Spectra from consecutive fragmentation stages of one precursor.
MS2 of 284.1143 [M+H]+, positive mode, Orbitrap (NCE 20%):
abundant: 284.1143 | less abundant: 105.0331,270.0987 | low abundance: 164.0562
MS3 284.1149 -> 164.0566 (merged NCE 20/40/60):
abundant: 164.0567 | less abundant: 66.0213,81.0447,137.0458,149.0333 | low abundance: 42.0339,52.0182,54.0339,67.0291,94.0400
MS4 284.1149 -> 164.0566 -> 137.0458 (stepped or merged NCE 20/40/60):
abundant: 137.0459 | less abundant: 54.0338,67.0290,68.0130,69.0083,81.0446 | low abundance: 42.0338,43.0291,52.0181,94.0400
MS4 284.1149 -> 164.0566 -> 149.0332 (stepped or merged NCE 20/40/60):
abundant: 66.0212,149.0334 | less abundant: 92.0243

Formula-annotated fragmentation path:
C14H14N5O2+ -(C8H8O)-> C6H6N5O+ -(CHN)-> C5H5N4O+
C14H14N5O2+ -(C8H8O)-> C6H6N5O+ -(CH3)-> C5H3N5O+
{"formula": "C14H13N5O2", "smiles": "c1ccccc1-c1nc(-c2cnc(COC)nc2N)no1"}
